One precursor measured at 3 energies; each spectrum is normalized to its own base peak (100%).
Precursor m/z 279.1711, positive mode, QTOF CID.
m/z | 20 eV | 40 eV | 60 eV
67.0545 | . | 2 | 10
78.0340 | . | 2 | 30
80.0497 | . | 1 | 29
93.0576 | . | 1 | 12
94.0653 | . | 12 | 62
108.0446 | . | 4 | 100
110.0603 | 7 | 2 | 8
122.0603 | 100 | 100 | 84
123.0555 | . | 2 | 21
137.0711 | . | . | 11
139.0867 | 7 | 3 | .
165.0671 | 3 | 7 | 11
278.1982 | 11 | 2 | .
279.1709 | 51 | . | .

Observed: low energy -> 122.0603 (C7H8NO+) base peak; high energy -> 108.0446 (C6H6NO+) base peak.
Adduct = [M+H]+
Formula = C15H22N2O3
Smiles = CCC1OCCCC1C(=O)NCc1ccc(OC)nc1
Name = 2-ethyl-N-[(6-methoxypyridin-3-yl)methyl]oxane-3-carboxamide
